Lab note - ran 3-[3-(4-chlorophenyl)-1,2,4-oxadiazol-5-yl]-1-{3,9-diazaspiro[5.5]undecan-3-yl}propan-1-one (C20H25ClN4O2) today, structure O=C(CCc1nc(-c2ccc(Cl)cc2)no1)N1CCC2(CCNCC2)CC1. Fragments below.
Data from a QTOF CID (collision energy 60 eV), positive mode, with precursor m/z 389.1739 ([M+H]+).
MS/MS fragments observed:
+++ [above 30% of base peak]: 138.128 [C9H16N+] 153.022 [C7H6ClN2+]. ++ [5-30%]: 109.102 [C8H13+] 110.097 [C7H12N+] 111.001 [C6H4Cl+] 153.139 [C9H17N2+] 164.027 207.033 [C10H8ClN2O+]. + [below 5%]: 81.071 [C6H9+] 82.067 [C5H8N+] 181.134 [C10H17N2O+] 209.165 [C12H21N2O+].
